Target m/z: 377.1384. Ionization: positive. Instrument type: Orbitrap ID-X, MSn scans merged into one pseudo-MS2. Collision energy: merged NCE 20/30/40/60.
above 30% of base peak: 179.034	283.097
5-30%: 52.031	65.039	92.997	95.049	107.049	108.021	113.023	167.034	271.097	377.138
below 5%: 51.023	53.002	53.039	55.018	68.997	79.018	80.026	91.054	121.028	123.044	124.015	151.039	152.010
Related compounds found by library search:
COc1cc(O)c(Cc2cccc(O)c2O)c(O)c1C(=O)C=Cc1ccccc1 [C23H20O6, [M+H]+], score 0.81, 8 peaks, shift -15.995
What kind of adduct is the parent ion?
[M+H]+
Theoretical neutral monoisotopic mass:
376.1311
Possible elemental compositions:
C23H20O5 (+0.1 ppm), C15H21F5O5 (+0.6 ppm), C16H25F5S2 (-1.8 ppm); 63 CHNOPSFCl formulas within 5 ppm
Neutral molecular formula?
C23H20O5
Which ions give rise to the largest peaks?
283.097 C17H15O4+, 179.034 C9H7O4+, 167.034 C8H7O4+
Which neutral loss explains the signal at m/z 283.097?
C6H6O
Can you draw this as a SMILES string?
COc1cc(O)c(Cc2ccccc2O)c(O)c1C(=O)C=Cc1ccccc1
